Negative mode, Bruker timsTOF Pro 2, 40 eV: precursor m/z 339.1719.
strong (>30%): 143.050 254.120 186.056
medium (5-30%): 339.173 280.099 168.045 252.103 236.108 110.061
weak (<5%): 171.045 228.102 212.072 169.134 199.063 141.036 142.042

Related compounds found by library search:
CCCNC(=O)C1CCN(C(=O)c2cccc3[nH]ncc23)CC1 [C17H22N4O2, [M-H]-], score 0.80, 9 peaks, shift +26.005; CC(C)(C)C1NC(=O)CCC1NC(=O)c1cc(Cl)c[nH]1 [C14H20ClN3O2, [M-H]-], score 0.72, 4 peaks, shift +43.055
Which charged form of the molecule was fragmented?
[M-H]-
Formulas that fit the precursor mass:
C20H24N2O3 (+1.4 ppm), C10H22F2N8O3 (+2.6 ppm), C15H30F2N2S2 (-7.9 ppm), C8H21F5N8O (+9.8 ppm); 43 CHNOPSFCl formulas within 10 ppm
Provide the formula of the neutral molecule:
C20H24N2O3
What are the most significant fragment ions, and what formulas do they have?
280.099 C17H14NO3-, 254.120 C16H16NO2-, 252.103 C16H14NO2-, 236.108 C16H14NO-, 186.056 C11H8NO2-, 168.045 C11H6NO-, 143.050 C10H7O-, 110.061 C6H8NO-
Identify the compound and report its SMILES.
CC(C)NC(=O)C1CCN(C(=O)c2cc3ccccc3cc2O)CC1
